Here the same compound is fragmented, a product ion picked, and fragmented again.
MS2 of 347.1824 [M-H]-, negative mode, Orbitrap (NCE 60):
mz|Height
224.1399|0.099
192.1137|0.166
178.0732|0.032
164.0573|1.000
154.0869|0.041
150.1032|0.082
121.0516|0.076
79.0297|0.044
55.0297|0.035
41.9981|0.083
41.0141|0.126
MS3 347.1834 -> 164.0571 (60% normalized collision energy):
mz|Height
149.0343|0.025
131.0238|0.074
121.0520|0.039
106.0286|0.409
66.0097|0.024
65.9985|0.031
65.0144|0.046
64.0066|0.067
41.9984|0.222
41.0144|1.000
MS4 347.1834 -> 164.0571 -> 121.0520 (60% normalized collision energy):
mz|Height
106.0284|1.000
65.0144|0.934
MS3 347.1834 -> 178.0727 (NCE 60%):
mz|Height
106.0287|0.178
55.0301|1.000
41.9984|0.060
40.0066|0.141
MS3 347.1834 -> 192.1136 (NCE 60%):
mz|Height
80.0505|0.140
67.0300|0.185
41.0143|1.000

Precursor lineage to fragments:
C16H23N6O3- -(C10H17NO2)-> C6H6N5O- -(CHNO)-> C5H5N4-
C16H23N6O3- -(C9H15NO2)-> C7H8N5O-
formula: C16H24N6O3
smiles: COC(=O)C1CCN(CCCNc2nc3c(cnn3C)c(=O)[nH]2)CC1
